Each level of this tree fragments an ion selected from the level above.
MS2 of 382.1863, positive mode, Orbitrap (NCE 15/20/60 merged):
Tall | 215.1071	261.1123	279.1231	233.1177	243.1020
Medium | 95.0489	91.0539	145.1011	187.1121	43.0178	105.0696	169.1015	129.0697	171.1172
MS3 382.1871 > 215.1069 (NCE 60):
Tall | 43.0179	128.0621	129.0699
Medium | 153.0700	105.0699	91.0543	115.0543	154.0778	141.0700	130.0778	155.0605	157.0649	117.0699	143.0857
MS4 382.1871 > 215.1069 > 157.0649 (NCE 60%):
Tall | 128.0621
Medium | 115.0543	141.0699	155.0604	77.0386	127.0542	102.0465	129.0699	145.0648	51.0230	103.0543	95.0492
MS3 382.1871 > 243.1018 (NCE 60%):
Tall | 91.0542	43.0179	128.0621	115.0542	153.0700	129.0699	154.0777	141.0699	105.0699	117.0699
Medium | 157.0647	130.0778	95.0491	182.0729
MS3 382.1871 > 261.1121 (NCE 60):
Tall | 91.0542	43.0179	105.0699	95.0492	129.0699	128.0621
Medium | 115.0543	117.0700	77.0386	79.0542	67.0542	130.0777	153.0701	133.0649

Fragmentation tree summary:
C19H28NO7+ -(C5H13NO5)-> C14H15O2+ -(C3H6O)-> C11H9O+
C19H28NO7+ -(C4H13NO4)-> C15H15O3+
C19H28NO7+ -(C4H11NO3)-> C15H17O4+
The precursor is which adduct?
[M+NH4]+
Top-ranked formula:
C19H24O7
Name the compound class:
Prenol lipids / Terpene lactones
Please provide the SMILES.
C=C(C)C(=O)OC1CC(C)(O)C(=O)CC(O)C(C)=CC2OC(=O)C(=C)C21
